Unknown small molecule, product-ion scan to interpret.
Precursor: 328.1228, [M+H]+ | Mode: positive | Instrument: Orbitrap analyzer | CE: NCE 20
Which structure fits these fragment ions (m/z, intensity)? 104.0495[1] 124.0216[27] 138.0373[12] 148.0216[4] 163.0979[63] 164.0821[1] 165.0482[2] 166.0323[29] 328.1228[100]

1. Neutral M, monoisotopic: 327.1154
2. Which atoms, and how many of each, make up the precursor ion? C16H18N5OS+
3. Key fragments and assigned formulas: 166.0323 C8H8NOS+; 163.0979 C8H11N4+; 148.0216 C8H6NS+; 138.0373 C7H8NS+
4. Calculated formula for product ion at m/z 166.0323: C8H8NOS+
5. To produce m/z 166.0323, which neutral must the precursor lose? C8H10N4
6. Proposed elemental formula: C16H17N5OS
7. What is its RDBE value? 11
8. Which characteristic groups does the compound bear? amide; thioether; benzene ring
9. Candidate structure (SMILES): CC(C)c1nnc2ccc(SCC(=O)Nc3ccccc3)nn12
